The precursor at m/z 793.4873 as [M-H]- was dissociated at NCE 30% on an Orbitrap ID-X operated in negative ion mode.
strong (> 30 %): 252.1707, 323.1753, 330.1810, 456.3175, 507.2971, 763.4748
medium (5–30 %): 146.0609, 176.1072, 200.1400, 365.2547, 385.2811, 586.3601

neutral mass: 794.4942
formula: C43H66N6O8
fragments: 763.4748 C42H63N6O7-, 507.2971 C29H39N4O4-, 330.1810 C18H24N3O3-, 323.1753 C20H23N2O2-, 252.1707 C13H22N3O2-
smiles: CCN(CC)CCCCC(NC(=O)C(CC(C)C)NC(=O)C(C)NC(=O)C(Cc1ccccc1)NC(=O)c1ccc(C(C)(C)C)cc1)C(=O)NC(CO)C(=O)OC
